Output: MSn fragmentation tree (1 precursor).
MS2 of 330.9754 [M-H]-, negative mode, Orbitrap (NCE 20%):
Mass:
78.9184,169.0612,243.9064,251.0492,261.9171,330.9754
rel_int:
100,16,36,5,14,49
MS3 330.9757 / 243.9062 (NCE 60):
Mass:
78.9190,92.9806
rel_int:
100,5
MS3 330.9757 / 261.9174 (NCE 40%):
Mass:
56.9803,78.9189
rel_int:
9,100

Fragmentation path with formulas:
C11H12BrN2O3S-, minus C4H9NO gives C7H3BrNO2S-
Question: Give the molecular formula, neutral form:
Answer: C11H13BrN2O3S
Question: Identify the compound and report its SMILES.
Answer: c1sc(Br)cc1C(=O)NCC(=O)N1CCOCC1
